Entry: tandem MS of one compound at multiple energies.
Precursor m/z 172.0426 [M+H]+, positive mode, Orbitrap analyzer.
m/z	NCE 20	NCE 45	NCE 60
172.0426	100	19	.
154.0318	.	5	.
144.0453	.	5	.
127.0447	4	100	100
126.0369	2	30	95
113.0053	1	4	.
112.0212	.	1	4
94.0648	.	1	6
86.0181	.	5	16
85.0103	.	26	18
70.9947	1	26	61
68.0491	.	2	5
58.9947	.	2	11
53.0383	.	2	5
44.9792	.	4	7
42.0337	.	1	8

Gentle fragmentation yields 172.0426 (C7H10NO2S+) as the main ion, while stronger fragmentation makes 127.0447 (C6H9NS+) the main ion.
- State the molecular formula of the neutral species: C7H9NO2S
- Write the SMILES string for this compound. Cc1nc(C)c(CC(=O)O)s1
